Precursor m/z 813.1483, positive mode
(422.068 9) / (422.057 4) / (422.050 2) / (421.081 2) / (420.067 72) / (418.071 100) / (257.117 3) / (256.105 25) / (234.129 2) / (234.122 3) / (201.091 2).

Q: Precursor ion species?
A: [2M+Na]+
Q: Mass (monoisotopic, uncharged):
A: 395.0803
Q: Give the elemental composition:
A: C18H19Cl2N3O3
Q: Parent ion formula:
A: C36H38Cl4N6NaO6+
Q: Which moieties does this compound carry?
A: amide; benzene ring; pyridine; morpholine; aryl chloride
Q: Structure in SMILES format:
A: CC(Oc1cccc(Cl)c1Cl)C(=O)Nc1ccc(N2CCOCC2)cn1
Q: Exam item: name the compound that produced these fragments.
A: 2-(2,3-dichlorophenoxy)-N-[5-(morpholin-4-yl)pyridin-2-yl]propanamide
Q: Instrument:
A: Bruker timsTOF Pro 2
Q: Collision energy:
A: 20/40/60 eV combined
Q: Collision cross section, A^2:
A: 286.9
